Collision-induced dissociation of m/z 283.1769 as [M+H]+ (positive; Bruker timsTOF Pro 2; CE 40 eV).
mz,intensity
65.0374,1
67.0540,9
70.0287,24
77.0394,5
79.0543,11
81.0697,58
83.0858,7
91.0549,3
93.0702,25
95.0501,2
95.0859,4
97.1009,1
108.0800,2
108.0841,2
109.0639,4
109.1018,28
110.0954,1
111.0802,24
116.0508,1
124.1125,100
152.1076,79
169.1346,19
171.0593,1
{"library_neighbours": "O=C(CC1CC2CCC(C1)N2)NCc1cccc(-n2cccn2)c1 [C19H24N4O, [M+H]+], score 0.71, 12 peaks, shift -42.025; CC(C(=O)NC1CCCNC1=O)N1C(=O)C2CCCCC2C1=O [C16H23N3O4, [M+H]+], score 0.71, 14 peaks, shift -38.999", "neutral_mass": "282.1692", "formula": "C13H22N4O3", "fragments": "152.1076 C9H14NO+, 124.1125 C8H14N+, 81.0697 C6H9+", "smiles": "COCc1noc(C(C)NC2CCCCC2C(N)=O)n1", "name": "2-({1-[3-(methoxymethyl)-1,2,4-oxadiazol-5-yl]ethyl}amino)cyclohexane-1-carboxamide"}
